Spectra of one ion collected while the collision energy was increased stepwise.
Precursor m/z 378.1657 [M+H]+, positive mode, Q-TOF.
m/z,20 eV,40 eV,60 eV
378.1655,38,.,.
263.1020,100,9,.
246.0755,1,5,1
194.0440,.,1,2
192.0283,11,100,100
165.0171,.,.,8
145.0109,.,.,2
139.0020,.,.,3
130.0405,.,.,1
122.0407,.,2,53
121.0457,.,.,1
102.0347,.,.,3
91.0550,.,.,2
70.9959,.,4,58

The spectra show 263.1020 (C14H16FN2S+) as the strongest signal at low energy, with 192.0283 (C10H7FNS+) taking its place at high energy.
1. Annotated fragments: 263.1020 C14H16FN2S+; 192.0283 C10H7FNS+
2. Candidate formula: C19H24FN3O2S
3. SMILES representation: CC(C)C(NCc1csc(-c2ccccc2F)n1)C(=O)N1CCOCC1
4. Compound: 2-({[2-(2-fluorophenyl)-1,3-thiazol-4-yl]methyl}amino)-3-methyl-1-(morpholin-4-yl)butan-1-one
